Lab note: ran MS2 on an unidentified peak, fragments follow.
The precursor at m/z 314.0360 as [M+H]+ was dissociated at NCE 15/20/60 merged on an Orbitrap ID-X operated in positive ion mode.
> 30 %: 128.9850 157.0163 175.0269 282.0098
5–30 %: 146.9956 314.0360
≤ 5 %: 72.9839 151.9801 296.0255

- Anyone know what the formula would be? C12H12ClN3O3S
- SMILES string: CCn1cc(Cl)c(C(=O)Nc2ccsc2C(=O)OC)n1
